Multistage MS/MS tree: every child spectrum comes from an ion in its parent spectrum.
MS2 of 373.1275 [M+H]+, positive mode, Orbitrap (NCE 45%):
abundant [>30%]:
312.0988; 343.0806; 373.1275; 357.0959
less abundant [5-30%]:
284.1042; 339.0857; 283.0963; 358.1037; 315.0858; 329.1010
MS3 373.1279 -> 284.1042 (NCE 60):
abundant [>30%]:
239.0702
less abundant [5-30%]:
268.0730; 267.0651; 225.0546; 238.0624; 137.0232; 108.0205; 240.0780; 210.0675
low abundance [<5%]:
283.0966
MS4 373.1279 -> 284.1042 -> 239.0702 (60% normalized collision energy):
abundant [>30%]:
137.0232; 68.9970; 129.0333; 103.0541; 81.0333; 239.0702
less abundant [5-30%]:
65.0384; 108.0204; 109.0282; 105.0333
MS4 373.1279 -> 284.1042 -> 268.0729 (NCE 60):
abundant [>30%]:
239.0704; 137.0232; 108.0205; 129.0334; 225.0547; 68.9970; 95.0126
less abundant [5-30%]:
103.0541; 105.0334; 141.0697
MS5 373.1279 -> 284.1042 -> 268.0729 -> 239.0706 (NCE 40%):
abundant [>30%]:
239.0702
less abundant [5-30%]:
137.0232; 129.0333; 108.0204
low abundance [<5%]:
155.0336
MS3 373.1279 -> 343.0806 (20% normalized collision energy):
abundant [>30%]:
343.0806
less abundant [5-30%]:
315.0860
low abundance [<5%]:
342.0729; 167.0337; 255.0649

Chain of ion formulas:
C20H21O7+ -(C3H5O3)-> C17H16O4+ -(C2H5O)-> C15H11O3+
C20H21O7+ -(C3H5O3)-> C17H16O4+ -(CH4)-> C16H12O4+ -(CHO)-> C15H11O3+
C20H21O7+ -(C2H6)-> C18H15O7+
formula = C20H20O7
class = Phenylpropanoids and polyketides / Flavonoids
np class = Shikimates and Phenylpropanoids; Flavonoids; Flavones
smiles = COc1cc(OC)c2c(=O)cc(-c3cc(OC)c(OC)c(OC)c3)oc2c1
name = 5,7,3',4',5'-Pentamethoxyflavone
reported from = Neoraputia paraensis, Murraya paniculata, Neoraputia magnifica and 1 more
